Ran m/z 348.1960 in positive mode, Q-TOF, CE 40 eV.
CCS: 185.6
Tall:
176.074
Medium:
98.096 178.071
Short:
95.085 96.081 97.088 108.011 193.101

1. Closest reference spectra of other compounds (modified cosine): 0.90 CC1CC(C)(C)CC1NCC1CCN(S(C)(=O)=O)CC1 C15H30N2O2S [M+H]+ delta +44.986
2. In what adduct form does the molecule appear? [M+H]+
3. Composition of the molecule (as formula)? C15H29N3O4S
4. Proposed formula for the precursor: C15H30N3O4S+
5. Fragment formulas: 176.074 C7H14NO2S+; 98.096 C6H12N+; 97.088 C6H11N+; 96.081 C6H10N+; 95.085 C7H11+
6. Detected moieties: alcohol; sulfonamide; urea; piperidine
7. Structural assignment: CS(=O)(=O)N1CCC(CNC(=O)NC2CCC(CO)CC2)CC1
